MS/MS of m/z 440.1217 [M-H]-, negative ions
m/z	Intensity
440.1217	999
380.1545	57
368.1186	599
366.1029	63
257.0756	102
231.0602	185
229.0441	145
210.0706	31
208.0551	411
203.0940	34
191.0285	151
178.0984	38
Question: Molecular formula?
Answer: C21H23N5O2S2
Question: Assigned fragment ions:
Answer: 231.0602 C12H11N2OS-, 208.0551 C9H10N3OS-, 191.0285 C9H7N2OS-
Question: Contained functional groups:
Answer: lactam, thioether, thiophene, pyrazole, pyrimidine
Question: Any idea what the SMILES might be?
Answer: C=CCn1c(SC2CCN(c3cc(C)nn3C)C2=O)nc2sc3c(c2c1=O)CCC3
Question: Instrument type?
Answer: Bruker timsTOF Pro 2
Question: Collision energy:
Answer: stepped 20/40/60 eV
Question: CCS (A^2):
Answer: 211.3
